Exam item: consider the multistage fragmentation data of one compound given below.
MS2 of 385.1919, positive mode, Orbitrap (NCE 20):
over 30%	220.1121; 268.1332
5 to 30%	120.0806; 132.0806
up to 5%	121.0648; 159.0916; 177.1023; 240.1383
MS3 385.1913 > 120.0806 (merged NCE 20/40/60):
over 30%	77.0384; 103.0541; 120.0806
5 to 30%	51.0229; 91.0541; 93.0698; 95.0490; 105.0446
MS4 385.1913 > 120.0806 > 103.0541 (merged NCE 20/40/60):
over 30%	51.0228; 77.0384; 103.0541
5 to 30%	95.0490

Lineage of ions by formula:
C25H25N2O2+ -(C17H15NO2)-> C8H10N+ -(H3N)-> C8H7+
Adduct	[M+H]+
Formula	C25H24N2O2
Smiles	[nH]1cc(C(CNC(=O)COc2cccc(C)c2)c2ccccc2)c2ccccc12
